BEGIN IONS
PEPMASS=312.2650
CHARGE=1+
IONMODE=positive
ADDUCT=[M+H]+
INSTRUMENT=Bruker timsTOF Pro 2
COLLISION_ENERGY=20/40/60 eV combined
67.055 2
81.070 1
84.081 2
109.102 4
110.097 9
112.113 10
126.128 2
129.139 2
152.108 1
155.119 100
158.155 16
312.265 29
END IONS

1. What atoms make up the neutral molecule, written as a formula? C17H33N3O2
2. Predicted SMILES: COCCC1(CNC(=O)NCC2CCCN(C)C2)CCCC1
